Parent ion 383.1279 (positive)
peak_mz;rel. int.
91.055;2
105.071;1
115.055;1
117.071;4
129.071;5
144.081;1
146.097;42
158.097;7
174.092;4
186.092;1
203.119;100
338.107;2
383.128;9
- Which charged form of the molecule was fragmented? [M+H]+
- Neutral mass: 382.1197
- Candidate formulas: C16H20FN4O4P (0.0 ppm), C25H18O4 (+0.3 ppm), C20H19ClN4O2 (+2.5 ppm); 147 CHNOPSFCl formulas within 10 ppm
- Formula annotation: C20H19ClN4O2
- Can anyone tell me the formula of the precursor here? C20H20ClN4O2+
- Elucidated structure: NC(=O)C1(c2ccccc2)CCN(Cc2nnc(-c3cccc(Cl)c3)o2)C1
- Instrument: Bruker timsTOF Pro 2
- Which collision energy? stepped 20/40/60 eV
- CCS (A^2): 197.3
